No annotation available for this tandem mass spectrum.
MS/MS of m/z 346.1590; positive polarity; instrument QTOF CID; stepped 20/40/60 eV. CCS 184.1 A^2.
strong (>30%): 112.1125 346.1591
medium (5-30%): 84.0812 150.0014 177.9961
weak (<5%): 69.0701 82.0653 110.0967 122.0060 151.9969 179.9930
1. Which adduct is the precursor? [M+H]+
2. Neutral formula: C18H23N3O2S
3. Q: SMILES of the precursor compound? CCN1CCC(N(C(=O)c2cnc(-c3ccco3)s2)C2CC2)CC1
4. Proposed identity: N-cyclopropyl-N-(1-ethylpiperidin-4-yl)-2-(furan-2-yl)-1,3-thiazole-5-carboxamide
